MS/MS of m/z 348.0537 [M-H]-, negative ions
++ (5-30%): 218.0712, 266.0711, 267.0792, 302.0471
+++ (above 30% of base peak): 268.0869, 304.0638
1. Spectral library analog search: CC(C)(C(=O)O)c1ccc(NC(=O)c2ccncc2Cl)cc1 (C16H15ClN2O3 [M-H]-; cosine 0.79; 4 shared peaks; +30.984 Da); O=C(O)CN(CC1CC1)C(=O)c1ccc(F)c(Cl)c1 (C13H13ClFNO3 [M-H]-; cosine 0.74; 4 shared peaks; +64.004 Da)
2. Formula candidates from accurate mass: C13H12F4N3O2P (+1.9 ppm), C19H12ClN3O2 (-2.4 ppm), C12H8F5N5O2 (+3.3 ppm), C14H9F2N5O4 (-3.7 ppm); 51 CHNOPSFCl formulas within 5 ppm
3. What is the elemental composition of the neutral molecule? C19H12ClN3O2
4. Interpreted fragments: 304.0638 C18H11ClN3-, 302.0471 C18H9ClN3-, 268.0869 C18H10N3-, 267.0792 C18H9N3-, 266.0711 C18H8N3-
5. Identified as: Silmitasertib
6. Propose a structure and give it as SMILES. C(=O)(O)c1ccc2c(c1)nc(Nc1cccc(Cl)c1)c1ccncc12
7. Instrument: Orbitrap ID-X
8. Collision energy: NCE 60%
